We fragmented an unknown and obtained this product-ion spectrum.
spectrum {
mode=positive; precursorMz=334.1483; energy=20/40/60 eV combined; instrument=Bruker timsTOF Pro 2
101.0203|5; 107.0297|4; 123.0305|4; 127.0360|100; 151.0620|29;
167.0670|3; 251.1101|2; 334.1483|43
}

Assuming [M+H]+, what neutral mass results? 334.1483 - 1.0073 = 333.1410 Da.
Mass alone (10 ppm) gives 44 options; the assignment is C16H17F2N5O, error +2.7 ppm, RDBE 10.
Reading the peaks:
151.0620 C6H7N4O+, loss of C10H11F2N
127.0360 C7H5F2+, loss of C9H13N5O
123.0305 C4H3N4O+, loss of C12H15F2N
107.0297 C7H4F+, loss of C9H14FN5O
Cleavage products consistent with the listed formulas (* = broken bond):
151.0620 *C(=O)c1nc2n(n1)CCCN2
127.0360 *Cc1ccc(F)cc1F
Verdict: N-cyclopropyl-N-[(2,4-difluorophenyl)methyl]-4H,5H,6H,7H-[1,2,4]triazolo[1,5-a]pyrimidine-2-carboxamide, formula C16H17F2N5O, SMILES O=C(c1nc2n(n1)CCCN2)N(Cc1ccc(F)cc1F)C1CC1.
